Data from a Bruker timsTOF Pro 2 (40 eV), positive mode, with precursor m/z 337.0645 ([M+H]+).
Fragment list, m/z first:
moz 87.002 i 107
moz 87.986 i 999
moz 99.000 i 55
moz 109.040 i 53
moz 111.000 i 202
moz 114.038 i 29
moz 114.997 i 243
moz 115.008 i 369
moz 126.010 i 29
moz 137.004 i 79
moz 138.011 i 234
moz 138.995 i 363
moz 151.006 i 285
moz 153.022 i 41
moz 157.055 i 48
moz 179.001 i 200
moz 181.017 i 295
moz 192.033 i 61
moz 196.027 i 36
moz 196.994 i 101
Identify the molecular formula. C13H13ClN6OS. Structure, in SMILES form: CCCn1nnnc1CSc1nnc(-c2ccccc2Cl)o1.
